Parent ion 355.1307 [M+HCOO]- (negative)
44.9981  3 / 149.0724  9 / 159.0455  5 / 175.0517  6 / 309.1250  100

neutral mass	310.1317
formula	C18H18N2O3
neutral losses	CH2O2 (formic acid from the adduct) to 309.1250
rdbe	11
groups	amide, benzene ring
smiles	CNC(=O)c1cccc(NC(=O)C2CCOc3ccccc32)c1
instrument	Orbitrap ID-X
collision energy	NCE 20%
